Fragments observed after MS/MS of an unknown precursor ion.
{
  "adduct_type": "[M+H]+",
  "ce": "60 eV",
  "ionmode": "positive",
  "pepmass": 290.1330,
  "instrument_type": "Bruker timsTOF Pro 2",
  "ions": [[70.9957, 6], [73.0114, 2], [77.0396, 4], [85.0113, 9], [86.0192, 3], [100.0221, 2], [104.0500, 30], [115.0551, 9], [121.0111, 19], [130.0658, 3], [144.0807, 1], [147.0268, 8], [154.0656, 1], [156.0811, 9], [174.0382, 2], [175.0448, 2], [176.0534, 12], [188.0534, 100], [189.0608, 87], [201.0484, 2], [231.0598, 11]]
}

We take [M+H]+, so the intact neutral weighs 290.1330 - 1.0073 = 289.1257 Da.
Mass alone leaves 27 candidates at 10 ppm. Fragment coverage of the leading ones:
C9H18F3N3O4 +2.7 ppm, 42%
C15H19N3OS +2.9 ppm, 91%
C8H16FN9S +8.2 ppm, 87%
C7H18ClF2N7O +9.6 ppm, 32%
Best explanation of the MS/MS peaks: C15H19N3OS (+2.9 ppm, RDBE 8).
Explaining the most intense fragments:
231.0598 C12H11N2OS+, loss of C3H9N
189.0608 C11H11NS+, loss of C4H9N2O
188.0534 C11H10NS+, loss of C4H10N2O
176.0534 C10H10NS+, loss of C5H10N2O
77.0396 C6H5+, loss of C9H15N3OS; phenyl
The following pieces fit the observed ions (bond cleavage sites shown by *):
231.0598 *C(=O)NCc1sc(-c2ccccc2)nc1C
189.0608 *Cc1sc(-c2ccccc2)nc1C
188.0534 *Cc1sc(-c2ccccc2)nc1C
176.0534 *c1sc(-c2ccccc2)nc1C
Identified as 1-[(4-methyl-2-phenyl-1,3-thiazol-5-yl)methyl]-3-(propan-2-yl)urea (C15H19N3OS); SMILES: Cc1nc(-c2ccccc2)sc1CNC(=O)NC(C)C
